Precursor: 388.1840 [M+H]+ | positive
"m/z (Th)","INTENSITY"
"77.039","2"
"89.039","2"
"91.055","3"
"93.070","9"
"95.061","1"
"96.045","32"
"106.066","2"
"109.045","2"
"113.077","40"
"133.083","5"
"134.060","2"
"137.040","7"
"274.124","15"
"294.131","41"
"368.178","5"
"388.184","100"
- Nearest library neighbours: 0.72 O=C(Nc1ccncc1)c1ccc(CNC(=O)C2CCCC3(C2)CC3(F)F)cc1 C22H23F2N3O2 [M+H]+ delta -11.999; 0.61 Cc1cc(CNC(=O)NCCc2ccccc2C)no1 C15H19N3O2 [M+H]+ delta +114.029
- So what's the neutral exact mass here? 387.1758
- Assigned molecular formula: C21H23F2N3O2
- What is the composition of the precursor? C21H24F2N3O2+
- Formula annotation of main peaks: 368.178 C21H23FN3O2+; 294.131 C16H18F2NO2+; 274.124 C16H17FNO2+; 137.040 C8H6FO+; 133.083 C7H11F2+; 113.077 C7H10F+; 96.045 C5H6NO+; 93.070 C7H9+
- Please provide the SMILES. CC1(C(=O)NCc2ccc(C(=O)Nc3ccncc3)cc2)CCC(F)(F)CC1
- Instrument: Bruker timsTOF Pro 2
- Energy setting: stepped 20/40/60 eV
- CCS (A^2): 194.9
